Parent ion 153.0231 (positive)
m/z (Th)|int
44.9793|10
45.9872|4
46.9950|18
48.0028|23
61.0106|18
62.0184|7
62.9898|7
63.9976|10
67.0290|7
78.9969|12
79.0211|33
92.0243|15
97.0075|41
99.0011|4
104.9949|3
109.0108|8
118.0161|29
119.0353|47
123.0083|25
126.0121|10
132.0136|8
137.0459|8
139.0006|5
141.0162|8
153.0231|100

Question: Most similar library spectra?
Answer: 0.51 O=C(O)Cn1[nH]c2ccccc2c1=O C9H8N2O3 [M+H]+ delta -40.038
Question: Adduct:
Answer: [M+H]+
Question: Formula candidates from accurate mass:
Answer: C6H10Cl2 (-0.9 ppm), C5H4N4S (+1.0 ppm), C4H6ClFN2O (+3.6 ppm), C3H6FN2O2P (+4.8 ppm)
Question: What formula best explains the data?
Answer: C5H4N4S
Question: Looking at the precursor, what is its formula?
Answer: C5H5N4S+
Question: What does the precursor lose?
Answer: H2S (hydrogen sulfide) to 119.0353
Question: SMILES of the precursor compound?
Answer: c12ncnc(S)c1[nH]cn2
Question: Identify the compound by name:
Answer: mercaptopurine
Question: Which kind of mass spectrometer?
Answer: Orbitrap ID-X
Question: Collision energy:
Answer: merged NCE 20/45/60
